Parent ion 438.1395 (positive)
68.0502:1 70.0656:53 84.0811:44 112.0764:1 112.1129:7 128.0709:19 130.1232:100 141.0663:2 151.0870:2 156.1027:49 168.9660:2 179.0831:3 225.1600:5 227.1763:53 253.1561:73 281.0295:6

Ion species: [M+H]+. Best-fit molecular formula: C20H28BrN3O3. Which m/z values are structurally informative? 84.0811 = tetrahydropyridinium (piperidine type); 70.0656 = pyrrolinium (proline/pyrrolidine immonium). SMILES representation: CCOC1CCN(C(=O)C2CCCN2C(=O)NCc2cccc(Br)c2)CC1. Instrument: Bruker timsTOF Pro 2. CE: 40 eV. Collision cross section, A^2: 205.5.
